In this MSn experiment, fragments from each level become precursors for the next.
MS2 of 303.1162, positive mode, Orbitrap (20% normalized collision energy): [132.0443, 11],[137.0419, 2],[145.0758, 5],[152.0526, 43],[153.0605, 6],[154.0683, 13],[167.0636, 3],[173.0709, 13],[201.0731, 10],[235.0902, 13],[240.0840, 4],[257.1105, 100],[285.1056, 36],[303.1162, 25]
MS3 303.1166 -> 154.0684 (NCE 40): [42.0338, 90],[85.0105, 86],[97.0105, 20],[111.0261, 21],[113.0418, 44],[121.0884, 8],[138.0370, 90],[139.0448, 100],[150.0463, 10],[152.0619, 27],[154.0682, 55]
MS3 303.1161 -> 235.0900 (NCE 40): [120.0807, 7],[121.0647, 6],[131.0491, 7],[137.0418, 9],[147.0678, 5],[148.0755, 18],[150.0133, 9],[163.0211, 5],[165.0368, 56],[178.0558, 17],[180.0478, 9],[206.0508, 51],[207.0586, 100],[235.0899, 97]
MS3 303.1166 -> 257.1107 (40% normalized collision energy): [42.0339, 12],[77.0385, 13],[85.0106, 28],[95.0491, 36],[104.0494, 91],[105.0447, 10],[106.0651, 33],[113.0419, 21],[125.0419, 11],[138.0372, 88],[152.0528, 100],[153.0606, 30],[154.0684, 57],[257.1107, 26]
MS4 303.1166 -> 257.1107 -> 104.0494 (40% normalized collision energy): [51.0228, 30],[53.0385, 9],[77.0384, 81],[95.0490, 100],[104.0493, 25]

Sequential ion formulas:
C16H19N2O2S+ -(C8H7NO2)-> C8H12NS+
C16H19N2O2S+ -(CH2O2)-> C15H17N2S+ -(C8H11NS)-> C7H6N+
State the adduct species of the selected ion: [M+H]+
Provide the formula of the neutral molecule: C16H18N2O2S
What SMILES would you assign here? CCc1ccc(C(C)=NNC(=O)C(O)c2ccccc2)s1
